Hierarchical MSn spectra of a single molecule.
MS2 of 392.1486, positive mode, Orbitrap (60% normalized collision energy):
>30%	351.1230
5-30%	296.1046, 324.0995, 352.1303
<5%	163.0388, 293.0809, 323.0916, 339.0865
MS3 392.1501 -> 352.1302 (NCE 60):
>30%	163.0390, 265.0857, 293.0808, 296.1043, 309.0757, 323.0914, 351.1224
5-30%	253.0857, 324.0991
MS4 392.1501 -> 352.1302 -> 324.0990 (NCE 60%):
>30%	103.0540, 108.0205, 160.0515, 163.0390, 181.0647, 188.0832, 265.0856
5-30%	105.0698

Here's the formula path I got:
C23H22NO5+ -(C2H2N)-> C21H20O5+ -(C2H4)-> C19H16O5+
1. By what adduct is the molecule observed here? [M+H]+
2. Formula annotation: C23H21NO5
3. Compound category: Phenylpropanoids and polyketides > Isoflavonoids > Isoflav-2-enes
4. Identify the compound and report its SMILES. CCc1cc2c(=O)c(-c3ccc4c(c3)OCCCO4)c(C)oc2cc1OCC#N
